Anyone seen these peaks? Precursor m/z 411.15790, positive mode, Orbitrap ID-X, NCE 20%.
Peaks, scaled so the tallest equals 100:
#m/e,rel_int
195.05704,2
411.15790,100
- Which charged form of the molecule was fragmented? [M+H]+
- Which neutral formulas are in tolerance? C17H28F2N2O3S2 (-0.8 ppm), C22H23ClN4O2 (-0.8 ppm), C11H25ClF2N6O6 (+3.4 ppm), C14H29F3N2O4S2 (-3.6 ppm), C15H28ClFN6S2 (+4.1 ppm); 83 CHNOPSFCl formulas within 5 ppm
- Give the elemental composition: C22H23ClN4O2
- SMILES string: Cc1nccn1-c1ncccc1CNC(=O)C1(c2ccccc2Cl)CCOCC1
